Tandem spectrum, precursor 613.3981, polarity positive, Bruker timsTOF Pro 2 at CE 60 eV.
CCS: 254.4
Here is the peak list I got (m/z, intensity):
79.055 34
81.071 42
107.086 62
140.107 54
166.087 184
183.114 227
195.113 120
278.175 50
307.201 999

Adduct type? [2M+H]+. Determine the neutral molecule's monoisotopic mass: 306.1943. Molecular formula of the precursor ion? C34H53N4O6+. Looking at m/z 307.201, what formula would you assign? C17H27N2O3+. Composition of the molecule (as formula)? C17H26N2O3. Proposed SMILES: Cc1nc(CC(C)C)oc1C(=O)N1CCC(O)C12CCCC2. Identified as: 1-[4-methyl-2-(2-methylpropyl)-1,3-oxazole-5-carbonyl]-1-azaspiro[4.4]nonan-4-ol.
